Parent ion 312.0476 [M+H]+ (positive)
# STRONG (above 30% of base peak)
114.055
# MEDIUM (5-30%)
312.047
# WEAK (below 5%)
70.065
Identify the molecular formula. C12H13N3O3S2. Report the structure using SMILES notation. Cc1ccsc1-c1nnc(SCCN2CCOC2=O)o1. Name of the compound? 3-(2-{[5-(3-methylthiophen-2-yl)-1,3,4-oxadiazol-2-yl]sulfanyl}ethyl)-1,3-oxazolidin-2-one. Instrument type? Bruker timsTOF Pro 2. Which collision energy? 20 eV. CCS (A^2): 167.9.
